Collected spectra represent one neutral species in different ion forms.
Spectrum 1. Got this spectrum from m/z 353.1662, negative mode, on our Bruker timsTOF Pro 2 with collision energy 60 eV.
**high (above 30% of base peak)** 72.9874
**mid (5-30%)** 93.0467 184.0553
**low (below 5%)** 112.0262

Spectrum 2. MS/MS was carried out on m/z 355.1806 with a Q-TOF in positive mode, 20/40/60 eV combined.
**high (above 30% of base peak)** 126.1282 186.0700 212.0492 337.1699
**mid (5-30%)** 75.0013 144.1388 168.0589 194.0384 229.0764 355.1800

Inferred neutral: 354.1735 from 353.1662 as [M-H]-; 354.1733 from 355.1806 as [M+H]+
From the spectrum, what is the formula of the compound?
C16H26N4O3S
What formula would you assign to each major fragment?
from the [M-H]- precursor, 184.0553 C7H10N3OS-; 93.0467 C5H5N2-
Which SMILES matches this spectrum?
n1nc(NC(=O)NCC2(O)CCCCCC2)sc1C1CCOCC1
